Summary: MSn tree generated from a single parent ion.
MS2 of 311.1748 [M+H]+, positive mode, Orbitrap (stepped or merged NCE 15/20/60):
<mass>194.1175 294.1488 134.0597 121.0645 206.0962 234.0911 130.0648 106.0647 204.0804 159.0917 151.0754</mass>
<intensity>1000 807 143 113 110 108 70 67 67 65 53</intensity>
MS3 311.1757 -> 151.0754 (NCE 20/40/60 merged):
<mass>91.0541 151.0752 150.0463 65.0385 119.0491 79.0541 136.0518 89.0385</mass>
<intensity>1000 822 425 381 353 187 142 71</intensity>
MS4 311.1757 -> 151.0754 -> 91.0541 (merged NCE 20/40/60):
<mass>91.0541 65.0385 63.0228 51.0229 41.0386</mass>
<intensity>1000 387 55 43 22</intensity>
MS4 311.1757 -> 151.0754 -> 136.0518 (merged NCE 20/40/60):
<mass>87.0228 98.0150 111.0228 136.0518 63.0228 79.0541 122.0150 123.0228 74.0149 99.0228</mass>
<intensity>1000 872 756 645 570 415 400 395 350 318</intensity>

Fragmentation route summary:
C19H23N2O2+ -(C10H12N2)-> C9H11O2+ -(C2H4O2)-> C7H7+
C19H23N2O2+ -(C10H12N2)-> C9H11O2+ -(CH3)-> C8H8O2+
formula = C19H22N2O2
smiles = CCOc1ccc(C(CN)c2c[nH]c3ccccc23)cc1OC
